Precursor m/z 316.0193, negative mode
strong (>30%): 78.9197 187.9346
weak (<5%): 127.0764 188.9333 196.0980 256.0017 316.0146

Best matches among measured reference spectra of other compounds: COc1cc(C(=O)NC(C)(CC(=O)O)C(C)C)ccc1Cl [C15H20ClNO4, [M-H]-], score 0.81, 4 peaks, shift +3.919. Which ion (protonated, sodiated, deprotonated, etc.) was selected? [M-H]-. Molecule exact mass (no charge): 317.0263. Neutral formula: C12H16BrNO4. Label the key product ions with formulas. 187.9346 C5H3BrNO2-, 78.9197 Br-. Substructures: carboxylic acid; amide; furan; aryl bromide. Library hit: (3S)-3-[(5-bromofuran-3-yl)formamido]-5-methylhexanoic acid. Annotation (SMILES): CC(C)CC(CC(=O)O)NC(=O)c1coc(Br)c1. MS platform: Bruker timsTOF Pro 2. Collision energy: 40 eV. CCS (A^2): 168.0.
